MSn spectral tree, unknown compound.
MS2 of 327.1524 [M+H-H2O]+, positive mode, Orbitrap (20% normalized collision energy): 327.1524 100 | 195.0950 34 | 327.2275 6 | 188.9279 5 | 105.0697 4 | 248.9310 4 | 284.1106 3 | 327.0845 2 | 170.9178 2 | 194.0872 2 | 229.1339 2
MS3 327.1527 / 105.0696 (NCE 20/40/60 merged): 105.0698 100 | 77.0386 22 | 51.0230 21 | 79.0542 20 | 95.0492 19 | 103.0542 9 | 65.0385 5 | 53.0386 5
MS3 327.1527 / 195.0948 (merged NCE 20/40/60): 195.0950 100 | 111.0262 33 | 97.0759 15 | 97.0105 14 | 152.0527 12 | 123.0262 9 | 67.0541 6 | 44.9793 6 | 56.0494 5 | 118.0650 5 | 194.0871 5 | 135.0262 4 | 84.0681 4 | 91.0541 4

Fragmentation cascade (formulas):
C19H23N2OS+, minus C11H14N2OS gives C8H9+
C19H23N2OS+, minus C9H8O gives C10H15N2S+
Which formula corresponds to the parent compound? C19H24N2O2S
Enter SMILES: C1CN(C(=O)Cc2cccc(C)c2)CCN1CC(O)c1cccs1
